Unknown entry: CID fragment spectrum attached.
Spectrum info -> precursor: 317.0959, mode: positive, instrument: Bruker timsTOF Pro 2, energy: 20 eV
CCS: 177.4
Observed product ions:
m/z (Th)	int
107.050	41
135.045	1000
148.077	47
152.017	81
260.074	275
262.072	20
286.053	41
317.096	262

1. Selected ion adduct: [M+H]+
2. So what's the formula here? C16H16N2O3S
3. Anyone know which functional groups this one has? carboxylic acid; amide; benzene ring; thiazole
4. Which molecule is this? 4-{[1-(2-cyclopropyl-1,3-thiazol-4-yl)-N-methylformamido]methyl}benzoic acid
5. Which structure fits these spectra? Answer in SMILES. C(=O)(O)c1ccc(CN(C)C(=O)c2csc(C3CC3)n2)cc1
